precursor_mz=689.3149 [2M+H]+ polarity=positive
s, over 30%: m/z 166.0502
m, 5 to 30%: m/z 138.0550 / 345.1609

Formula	C19H21FN2O3
Fragments	345.1609 C19H22FN2O3+; 166.0502 C8H8NO3+; 138.0550 C7H8NO2+
Smiles	C1(CNC(=O)Cn2c(C)cc(O)cc2=O)(Cc2ccc(F)cc2)CC1
Instrument	Bruker timsTOF Pro 2
Collision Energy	20/40/60 eV combined
Ccs	257.3
